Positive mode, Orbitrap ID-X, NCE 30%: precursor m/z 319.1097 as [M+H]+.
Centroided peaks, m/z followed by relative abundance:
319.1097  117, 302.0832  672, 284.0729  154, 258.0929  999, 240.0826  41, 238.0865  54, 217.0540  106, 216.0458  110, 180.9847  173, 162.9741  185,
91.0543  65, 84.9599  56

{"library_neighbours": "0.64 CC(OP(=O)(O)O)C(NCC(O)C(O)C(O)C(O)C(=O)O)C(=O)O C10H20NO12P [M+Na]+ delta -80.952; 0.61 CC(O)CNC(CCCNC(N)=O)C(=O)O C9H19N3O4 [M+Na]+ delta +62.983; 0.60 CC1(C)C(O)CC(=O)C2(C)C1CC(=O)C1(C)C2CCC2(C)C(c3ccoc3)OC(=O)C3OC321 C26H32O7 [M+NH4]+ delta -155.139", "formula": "C16H15FN2O4", "neutral_losses": "H3N (ammonia) to 302.0832", "class": "Quinoline carboxylic acids", "smiles": "CC1COc2c(C3(N)CC3)c(F)cc3c(=O)c(C(=O)O)cn1c23", "name": "Pazufloxacin"}
